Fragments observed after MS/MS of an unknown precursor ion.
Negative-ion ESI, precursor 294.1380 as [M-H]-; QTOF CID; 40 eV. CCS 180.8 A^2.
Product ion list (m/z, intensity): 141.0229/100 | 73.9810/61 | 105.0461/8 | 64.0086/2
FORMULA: C15H22ClN3O
SMILES: O=C(NC1CCCCCCC1)c1[nH]nc(C2CC2)c1Cl
